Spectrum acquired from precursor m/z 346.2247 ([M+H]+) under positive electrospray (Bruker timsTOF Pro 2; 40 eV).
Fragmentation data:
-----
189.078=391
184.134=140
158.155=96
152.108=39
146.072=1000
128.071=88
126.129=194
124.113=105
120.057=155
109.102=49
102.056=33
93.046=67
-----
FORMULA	C18H27N5O2
SMILES	CCCC1(COC)CCCN1C(=O)NC(C)c1nnc2ccccn12
